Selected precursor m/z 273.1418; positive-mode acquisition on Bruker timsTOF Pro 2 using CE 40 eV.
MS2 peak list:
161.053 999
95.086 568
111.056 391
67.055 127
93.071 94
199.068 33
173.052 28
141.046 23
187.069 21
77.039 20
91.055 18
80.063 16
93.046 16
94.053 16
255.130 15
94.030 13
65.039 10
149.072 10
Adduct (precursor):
[M+H]+
Precursor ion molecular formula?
C13H19F2N2O2+
Peak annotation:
161.053 C6H7F2N2O+, 95.086 C7H11+, 67.055 C5H7+
Which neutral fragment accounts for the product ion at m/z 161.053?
C7H12O
State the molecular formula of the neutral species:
C13H18F2N2O2
Candidate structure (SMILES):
CC1(CO)CCCC1Nc1ccc(OC(F)F)cn1
Known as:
(2-{[5-(difluoromethoxy)pyridin-2-yl]amino}-1-methylcyclopentyl)methanol
